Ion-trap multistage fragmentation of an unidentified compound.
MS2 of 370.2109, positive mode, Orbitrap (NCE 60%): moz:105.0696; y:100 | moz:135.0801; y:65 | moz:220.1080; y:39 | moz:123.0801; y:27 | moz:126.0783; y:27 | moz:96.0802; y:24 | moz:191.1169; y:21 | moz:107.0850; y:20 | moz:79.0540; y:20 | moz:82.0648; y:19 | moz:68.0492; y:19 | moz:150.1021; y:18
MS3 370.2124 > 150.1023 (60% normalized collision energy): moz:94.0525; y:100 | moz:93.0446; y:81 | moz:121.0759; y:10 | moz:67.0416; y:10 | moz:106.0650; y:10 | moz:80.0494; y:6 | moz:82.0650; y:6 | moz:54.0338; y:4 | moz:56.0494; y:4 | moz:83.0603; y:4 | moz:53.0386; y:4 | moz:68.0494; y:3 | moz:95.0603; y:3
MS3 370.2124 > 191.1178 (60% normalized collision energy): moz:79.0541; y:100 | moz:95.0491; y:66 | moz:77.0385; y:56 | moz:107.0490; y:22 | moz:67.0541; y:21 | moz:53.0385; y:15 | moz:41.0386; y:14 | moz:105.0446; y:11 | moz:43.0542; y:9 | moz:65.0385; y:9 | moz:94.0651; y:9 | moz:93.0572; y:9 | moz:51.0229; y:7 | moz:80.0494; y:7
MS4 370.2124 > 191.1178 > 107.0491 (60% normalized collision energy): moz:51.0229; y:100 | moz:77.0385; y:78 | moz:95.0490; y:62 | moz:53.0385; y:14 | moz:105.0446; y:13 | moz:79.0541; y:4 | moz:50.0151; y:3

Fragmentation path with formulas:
C21H28N3O3+ -(C13H16O3)-> C8H12N3+
C21H28N3O3+ -(C10H13NO2)-> C11H15N2O+ -(C4H8N2)-> C7H7O+
{"adduct": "[M+H]+", "formula": "C21H27N3O3", "smiles": "Cc1ccc(C)c(OCC(=O)N2CCC3CCC32c2nnc(C(C)C)o2)c1"}
